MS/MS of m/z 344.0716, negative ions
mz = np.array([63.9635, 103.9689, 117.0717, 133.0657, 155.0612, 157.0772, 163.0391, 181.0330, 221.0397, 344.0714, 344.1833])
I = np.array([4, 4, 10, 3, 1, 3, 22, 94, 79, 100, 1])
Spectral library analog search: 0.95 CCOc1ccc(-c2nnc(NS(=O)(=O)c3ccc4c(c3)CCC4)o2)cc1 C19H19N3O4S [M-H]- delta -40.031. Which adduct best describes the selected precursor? [M-H]-. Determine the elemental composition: C16H15N3O4S. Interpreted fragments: 181.0330 C9H9O2S-, 117.0717 C9H9-, 63.9635 O2S-. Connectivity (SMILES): Cc1occc1-c1nnc(NS(=O)(=O)c2ccc3c(c2)CCC3)o1. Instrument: Bruker timsTOF Pro 2. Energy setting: 20/40/60 eV combined. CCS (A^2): 183.4.
